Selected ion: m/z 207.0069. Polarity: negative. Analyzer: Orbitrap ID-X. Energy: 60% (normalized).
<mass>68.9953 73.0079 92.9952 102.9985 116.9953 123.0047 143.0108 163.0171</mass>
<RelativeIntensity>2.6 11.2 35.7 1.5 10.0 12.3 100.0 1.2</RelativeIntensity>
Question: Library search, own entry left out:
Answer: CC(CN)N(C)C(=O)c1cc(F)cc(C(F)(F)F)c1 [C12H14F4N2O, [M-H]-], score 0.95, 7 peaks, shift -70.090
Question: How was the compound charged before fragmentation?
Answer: [M-H]-
Question: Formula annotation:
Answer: C8H4F4O2
Question: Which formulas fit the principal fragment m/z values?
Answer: 143.0108 C7H2F3-, 123.0047 C7HF2-, 73.0079 C6H-
Question: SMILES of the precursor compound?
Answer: O=C(O)c1c(F)cccc1C(F)(F)F
